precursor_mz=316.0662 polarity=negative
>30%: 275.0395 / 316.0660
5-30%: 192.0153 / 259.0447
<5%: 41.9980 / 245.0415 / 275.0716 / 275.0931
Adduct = [M-H]-
Neutral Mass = 317.0747
Formula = C14H12FN5OS
Fragments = 192.0153 C9H5FN2S-
Class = Organoheterocyclic compounds > Azoles > Thiazoles
Groups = benzene ring; thiazole; aryl fluoride
Smiles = CC(=NNc1nc(-c2ccc(F)cc2)cs1)c1nonc1C
Instrument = Orbitrap ID-X
Collision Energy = NCE 20
